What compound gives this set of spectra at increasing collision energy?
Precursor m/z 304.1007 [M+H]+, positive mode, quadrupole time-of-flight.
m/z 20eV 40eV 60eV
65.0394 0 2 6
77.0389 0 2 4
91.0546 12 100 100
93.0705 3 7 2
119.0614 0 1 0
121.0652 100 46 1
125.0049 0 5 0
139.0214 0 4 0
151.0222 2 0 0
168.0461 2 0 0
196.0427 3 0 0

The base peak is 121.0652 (C8H9O+) when the collision energy is low and 91.0546 (C7H7+) when it is high.
Q: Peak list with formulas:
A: 121.0652 C8H9O+; 91.0546 C7H7+
Q: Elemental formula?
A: C16H17NO3S
Q: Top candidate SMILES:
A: COc1ccccc1CNC(=O)CSc1ccc(O)cc1
